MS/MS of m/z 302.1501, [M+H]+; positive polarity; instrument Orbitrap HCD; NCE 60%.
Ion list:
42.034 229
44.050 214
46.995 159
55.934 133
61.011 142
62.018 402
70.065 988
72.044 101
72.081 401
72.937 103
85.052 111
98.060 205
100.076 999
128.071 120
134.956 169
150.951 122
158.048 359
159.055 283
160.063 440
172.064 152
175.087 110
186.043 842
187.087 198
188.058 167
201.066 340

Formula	C16H19N3O3
Groups	amide, methoxy, tertiary amine, benzene ring, pyridine, morpholine
Smiles	COc1ccc(NC(=O)C2CN(C)CCO2)c2cccnc12
